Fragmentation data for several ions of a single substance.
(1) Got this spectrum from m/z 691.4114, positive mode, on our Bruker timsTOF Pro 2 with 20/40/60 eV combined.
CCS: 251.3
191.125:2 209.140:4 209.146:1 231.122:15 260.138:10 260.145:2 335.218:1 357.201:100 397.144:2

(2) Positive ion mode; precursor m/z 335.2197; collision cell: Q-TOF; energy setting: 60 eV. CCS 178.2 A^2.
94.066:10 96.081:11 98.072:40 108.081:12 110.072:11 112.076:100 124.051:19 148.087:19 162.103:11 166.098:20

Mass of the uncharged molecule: 334.2111 from 691.4114 as [2M+Na]+, 334.2124 from 335.2197 as [M+H]+.
1. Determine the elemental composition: C16H26N6O2
2. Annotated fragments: from the [M+H]+ precursor, 166.098 C8H12N3O+, 148.087 C8H10N3+, 124.051 C5H6N3O+, 112.076 C6H10NO+, 98.072 C4H8N3+
3. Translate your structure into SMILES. CC(C)Cc1noc(CN2CCCC(O)(Cc3nncn3C)C2)n1
